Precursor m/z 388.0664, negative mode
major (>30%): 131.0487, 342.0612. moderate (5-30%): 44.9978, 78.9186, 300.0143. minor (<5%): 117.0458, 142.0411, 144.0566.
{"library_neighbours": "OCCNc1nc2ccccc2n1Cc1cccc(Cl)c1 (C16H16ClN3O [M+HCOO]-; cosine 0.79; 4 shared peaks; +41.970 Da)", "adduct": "[M+HCOO]-", "formula": "C17H18BrN3", "fragments": "342.0612 C17H17BrN3-, 300.0143 C14H11BrN3-, 144.0566 C8H6N3-, 131.0487 C7H5N3-, 78.9186 Br-", "diagnostic_ions": "78.9186 = bromide", "groups": "benzene ring; imidazole; aryl bromide", "smiles": "CC(C)n1c(NCc2ccc(Br)cc2)nc2ccccc21", "name": "N-[(4-BROMOPHENYL)METHYL]-1-(PROPAN-2-YL)-1H-1,3-BENZODIAZOL-2-AMINE", "instrument": "Orbitrap ID-X, MSn scans merged into one pseudo-MS2", "collision_energy": "stepped or merged NCE 15/20/40/60"}
